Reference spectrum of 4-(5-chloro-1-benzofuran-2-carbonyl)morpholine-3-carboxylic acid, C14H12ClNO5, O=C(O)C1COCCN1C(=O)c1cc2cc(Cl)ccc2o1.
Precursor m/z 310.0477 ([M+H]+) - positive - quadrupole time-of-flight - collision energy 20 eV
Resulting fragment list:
86.060 5 C4H8NO+
178.990 55 C9H4ClO2+
264.043 100 C13H11ClNO3+
292.035 2 C14H11ClNO4+
310.048 5 C14H13ClNO5+
